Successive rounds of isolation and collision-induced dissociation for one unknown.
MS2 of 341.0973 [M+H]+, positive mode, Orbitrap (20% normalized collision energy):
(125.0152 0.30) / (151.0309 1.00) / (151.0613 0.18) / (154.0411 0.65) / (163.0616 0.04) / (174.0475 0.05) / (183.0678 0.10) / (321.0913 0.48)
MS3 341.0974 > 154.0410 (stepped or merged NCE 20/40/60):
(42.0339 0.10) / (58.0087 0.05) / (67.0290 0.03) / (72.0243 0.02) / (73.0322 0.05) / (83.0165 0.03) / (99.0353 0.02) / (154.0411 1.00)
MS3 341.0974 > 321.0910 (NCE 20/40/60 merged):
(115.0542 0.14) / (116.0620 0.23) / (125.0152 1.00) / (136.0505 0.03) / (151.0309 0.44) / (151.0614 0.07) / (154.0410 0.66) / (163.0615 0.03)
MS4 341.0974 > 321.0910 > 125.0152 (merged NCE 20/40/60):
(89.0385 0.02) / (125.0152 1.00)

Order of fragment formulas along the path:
C15H16ClF2N4O+ -(C9H11ClFN)-> C6H5FN3O+
C15H16ClF2N4O+ -(FH)-> C15H15ClFN4O+ -(C8H9FN4O)-> C7H6Cl+
Proposed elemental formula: C15H15ClF2N4O. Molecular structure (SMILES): Cn1ncc(NC(=O)N2CC(c3ccc(Cl)cc3)C2)c1C(F)F.
